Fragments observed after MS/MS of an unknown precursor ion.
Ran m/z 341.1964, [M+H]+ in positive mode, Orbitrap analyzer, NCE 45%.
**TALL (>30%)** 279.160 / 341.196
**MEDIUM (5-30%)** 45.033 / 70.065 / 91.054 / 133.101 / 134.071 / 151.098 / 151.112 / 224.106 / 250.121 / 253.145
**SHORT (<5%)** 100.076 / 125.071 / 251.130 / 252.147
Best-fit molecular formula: C19H24N4O2. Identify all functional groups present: alcohol; aniline nitrogen; benzene ring; pyrazole; pyrimidine. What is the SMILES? c1cccc(-c2c(CC)nn3c(NCCOCCO)cc(C)nc23)c1. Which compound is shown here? 2-(2-((2-ethyl-5-methyl-3-phenylpyrazolo[1,5-a]pyrimidin-7-yl)amino)ethoxy)ethanol.
